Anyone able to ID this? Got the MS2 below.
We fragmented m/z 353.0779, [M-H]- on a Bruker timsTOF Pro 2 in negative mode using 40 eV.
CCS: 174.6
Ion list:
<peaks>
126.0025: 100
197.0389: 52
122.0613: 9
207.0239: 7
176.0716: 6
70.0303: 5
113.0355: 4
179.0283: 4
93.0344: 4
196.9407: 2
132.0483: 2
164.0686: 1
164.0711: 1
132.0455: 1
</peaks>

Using [M-H]-, the arithmetic 353.0779 + 1.0073 gives 354.0852 Da for M.
Elemental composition C16H16F2N2O3S (+0.6 ppm, RDBE 9), picked from 124 formulas within 10 ppm.
Fragment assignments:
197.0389 C8H9N2O2S-, loss of C8H6F2O
179.0283 C8H7N2OS-, loss of C8H8F2O2
176.0716 C10H10NO2-, loss of C6H5F2NOS
122.0613 C7H8NO-, loss of C9H7F2NO2S
113.0355 C4H5N2O2-, loss of C12H10F2OS
93.0344 C6H5O-, loss of C10H10F2N2O2S
70.0303 C3H4NO-, loss of C13H11F2NO2S
Suggested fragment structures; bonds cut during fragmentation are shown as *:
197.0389 *NC(=O)CCNC(=O)c1ccsc1
176.0716 *CCC(=O)NCc1ccccc1O*
122.0613 *NCc1ccccc1O*
113.0355 *NC(=O)CCNC(*)=O
The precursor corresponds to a C16H16F2N2O3S species with structure O=C(CCNC(=O)c1ccsc1)NCc1ccccc1OC(F)F.
Other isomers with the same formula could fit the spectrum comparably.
